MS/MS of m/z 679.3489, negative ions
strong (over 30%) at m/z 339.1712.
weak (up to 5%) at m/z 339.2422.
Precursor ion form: [2M-H]-. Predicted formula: C20H24N2O3. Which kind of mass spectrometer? Bruker timsTOF Pro 2. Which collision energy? 20 eV. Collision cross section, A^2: 249.9.
